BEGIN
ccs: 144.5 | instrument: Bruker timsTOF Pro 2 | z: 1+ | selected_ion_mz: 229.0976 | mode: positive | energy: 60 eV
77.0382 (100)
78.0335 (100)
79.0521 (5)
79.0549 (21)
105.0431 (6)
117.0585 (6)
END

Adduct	[M+H-H2O]+
Formula	C13H14N2O3
Smiles	O=C(NC1CC(C(=O)O)C2CC12)c1ccccn1
